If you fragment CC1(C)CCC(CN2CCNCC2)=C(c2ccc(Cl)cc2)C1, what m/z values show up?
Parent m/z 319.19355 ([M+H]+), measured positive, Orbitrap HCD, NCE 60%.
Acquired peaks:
41.03858 <9%>; 55.05416 <11%>;
69.06973 <100%>; 83.08540 <3%>;
87.09155 <9%>; 125.01518 <11%>;
128.06201 <16%>; 139.03091 <5%>;
141.06990 <8%>; 142.07773 <44%>;
145.06474 <4%>; 151.03093 <7%>;
155.06053 <3%>; 156.09332 <4%>;
163.03091 <88%>; 165.04668 <4%>;
169.07616 <4%>; 177.04666 <79%>;
191.06223 <4%>
